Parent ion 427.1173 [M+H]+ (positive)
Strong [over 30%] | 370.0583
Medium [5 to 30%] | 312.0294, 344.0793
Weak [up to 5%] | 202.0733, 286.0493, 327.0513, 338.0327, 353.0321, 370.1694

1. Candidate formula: C21H19ClN4O4
2. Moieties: amide; methoxy; urea; benzene ring; pyridine; aryl chloride
3. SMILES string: COc1cc2nccc(Oc3ccc(NC(=O)NC4CC4)c(Cl)c3)c2cc1C(N)=O
4. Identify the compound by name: Lenvatinib
5. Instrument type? Orbitrap ID-X
6. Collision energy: 45% (normalized)
